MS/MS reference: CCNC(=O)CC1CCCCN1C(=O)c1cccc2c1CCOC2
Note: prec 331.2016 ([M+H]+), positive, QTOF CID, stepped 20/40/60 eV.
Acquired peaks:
Intense (> 30 %) at m/z 161.0607 [C10H9O2+], 286.1444 [C17H20NO3+], 103.0549 [C8H7+].
Moderate (5–30 %) at m/z 244.1339 [C15H18NO2+], 105.0705 [C8H9+], 131.0500 [C9H7O+].
Faint (≤ 5 %) at m/z 133.0658 [C9H9O+], 77.0392 [C6H5+].
CCS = 181.5
